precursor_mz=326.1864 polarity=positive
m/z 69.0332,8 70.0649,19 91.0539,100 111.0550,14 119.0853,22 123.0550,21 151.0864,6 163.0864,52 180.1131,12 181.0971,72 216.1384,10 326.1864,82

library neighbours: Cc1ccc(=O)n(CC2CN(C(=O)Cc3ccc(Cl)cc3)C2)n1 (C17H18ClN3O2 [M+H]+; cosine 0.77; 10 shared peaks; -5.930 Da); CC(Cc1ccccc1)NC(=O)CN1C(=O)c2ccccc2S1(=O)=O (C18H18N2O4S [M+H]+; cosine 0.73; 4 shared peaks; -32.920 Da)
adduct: [M+H]+
neutral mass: 325.1790
candidate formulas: C10H25FN7O2P (0.0 ppm), C19H23N3O2 (+0.3 ppm), C16H27ClF3N (+2.2 ppm), C17H28NO3P (-4.8 ppm); 13 CHNOPSFCl formulas within 5 ppm
formula: C19H23N3O2
diagnostic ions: 91.0539 = benzyl/tropylium
smiles: CCC(C(=O)N1CC(Cn2nc(C)ccc2=O)C1)c1ccccc1
instrument: Orbitrap ID-X
collision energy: merged NCE 20/30/60
